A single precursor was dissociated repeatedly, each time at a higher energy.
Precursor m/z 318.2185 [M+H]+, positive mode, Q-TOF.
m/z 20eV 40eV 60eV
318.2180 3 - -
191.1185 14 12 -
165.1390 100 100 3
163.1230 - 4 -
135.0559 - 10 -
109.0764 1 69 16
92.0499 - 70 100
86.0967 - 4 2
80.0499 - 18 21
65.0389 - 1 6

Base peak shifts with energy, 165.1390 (C10H17N2+) first, then 92.0499 (C6H6N+) at the top of the ramp.
- Major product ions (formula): 191.1185 C11H15N2O+, 165.1390 C10H17N2+, 109.0764 C6H9N2+, 92.0499 C6H6N+, 80.0499 C5H6N+
- What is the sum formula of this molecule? C18H27N3O2
- Structure, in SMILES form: CC(C)CN(Cc1ccccn1)C(=O)NC1CC12CCOCC2
